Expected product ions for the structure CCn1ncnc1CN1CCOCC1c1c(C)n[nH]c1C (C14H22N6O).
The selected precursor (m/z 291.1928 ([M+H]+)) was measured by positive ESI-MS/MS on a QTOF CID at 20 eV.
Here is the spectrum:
291.193 426
194.130 999
181.121 587
153.114 497
125.083 36
123.092 88
109.077 102
98.072 48
CCS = 163.7
